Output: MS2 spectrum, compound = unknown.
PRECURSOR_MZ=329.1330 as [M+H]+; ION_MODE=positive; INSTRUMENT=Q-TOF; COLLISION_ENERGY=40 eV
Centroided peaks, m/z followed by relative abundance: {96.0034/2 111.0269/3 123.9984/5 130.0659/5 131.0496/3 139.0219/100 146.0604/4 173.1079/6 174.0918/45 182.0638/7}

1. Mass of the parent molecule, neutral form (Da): 328.1245
2. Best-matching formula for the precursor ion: C18H21N2O2S+
3. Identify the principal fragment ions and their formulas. 182.0638 C9H12NOS+; 174.0918 C11H12NO+; 173.1079 C11H13N2+; 139.0219 C7H7OS+; 123.9984 C6H4OS+
4. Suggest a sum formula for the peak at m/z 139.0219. C7H7OS+
5. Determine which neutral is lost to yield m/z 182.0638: C9H9NO
6. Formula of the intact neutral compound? C18H20N2O2S
7. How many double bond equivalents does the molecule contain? 10
8. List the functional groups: amide, lactam, benzene ring, thiophene
9. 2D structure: CCc1ccc(C(=O)NCCN2CCc3ccccc3C2=O)s1
